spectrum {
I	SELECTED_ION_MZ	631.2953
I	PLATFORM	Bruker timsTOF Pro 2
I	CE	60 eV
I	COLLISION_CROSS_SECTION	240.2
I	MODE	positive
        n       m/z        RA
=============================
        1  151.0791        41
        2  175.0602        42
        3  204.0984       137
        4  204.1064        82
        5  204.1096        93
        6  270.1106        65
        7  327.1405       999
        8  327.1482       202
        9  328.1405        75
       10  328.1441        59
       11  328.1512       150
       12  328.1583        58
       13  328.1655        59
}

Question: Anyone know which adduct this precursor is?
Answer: [2M+Na]+
Question: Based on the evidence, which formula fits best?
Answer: C15H20N4O3
Question: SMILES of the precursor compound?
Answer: COc1ccc(CN(C)C(=O)NCc2cc[nH]n2)c(OC)c1
